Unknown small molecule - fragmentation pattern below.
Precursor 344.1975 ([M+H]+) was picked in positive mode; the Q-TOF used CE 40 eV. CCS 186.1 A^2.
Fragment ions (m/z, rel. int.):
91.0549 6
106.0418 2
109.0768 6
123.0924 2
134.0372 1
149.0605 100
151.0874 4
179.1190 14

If [M+H]+ is correct, the neutral compound is 344.1975 - 1.0073 = 343.1902 Da.
Even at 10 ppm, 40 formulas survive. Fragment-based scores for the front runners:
C12H25N9OS -0.2 ppm, 100%
C16H26FN3O4 -1.5 ppm, 100%
C19H25N3O3 +1.8 ppm, 100%
C17H30NO4P -3.0 ppm, 100%
C15H21N9O +9.7 ppm, 100%
C19H25N3O3 or C15H21N9O? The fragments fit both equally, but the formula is C19H25N3O3 (+1.8 ppm, RDBE 9).
Fragment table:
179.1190 C10H15N2O+, loss of C9H11NO2
151.0874 C8H11N2O+, loss of C11H15NO2
149.0605 C9H9O2+, loss of C10H17N3O
109.0768 C6H9N2+, loss of C13H17NO3
91.0549 C7H7+, loss of C12H19N3O3
Interpreted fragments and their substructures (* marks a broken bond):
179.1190 *C1CCCOC1c1cnn(CC)c1
149.0605 *C(=O)c1ccc(C)cc1OC
109.0768 *C(*)c1cnn(CC)c1
91.0549 *c1ccc(C)cc1*
All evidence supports C19H25N3O3 with the connectivity CCn1cc(C2OCCCC2NC(=O)c2ccc(C)cc2OC)cn1.
